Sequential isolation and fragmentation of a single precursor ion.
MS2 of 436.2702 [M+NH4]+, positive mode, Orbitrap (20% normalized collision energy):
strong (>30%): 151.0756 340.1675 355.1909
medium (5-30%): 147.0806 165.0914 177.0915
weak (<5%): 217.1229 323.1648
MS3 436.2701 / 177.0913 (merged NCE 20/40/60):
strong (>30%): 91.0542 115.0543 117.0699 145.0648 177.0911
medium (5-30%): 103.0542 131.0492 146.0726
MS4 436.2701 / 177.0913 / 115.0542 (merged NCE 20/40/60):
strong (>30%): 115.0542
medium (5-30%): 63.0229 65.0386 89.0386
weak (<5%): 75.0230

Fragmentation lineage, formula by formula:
C24H38NO6+, minus C13H25NO4 gives C11H13O2+, minus C2H6O2 gives C9H7+
FORMULA: C24H34O6
CLASS: Lignans, neolignans and related compounds > Dibenzylbutane lignans
SMILES: COCC(Cc1ccc(OC)c(OC)c1)C(COC)Cc1ccc(OC)c(OC)c1
NAME: Phyllanthin
REPORTED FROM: Phyllanthus niruri, Phyllanthus amarus, Phyllanthus urinaria and others
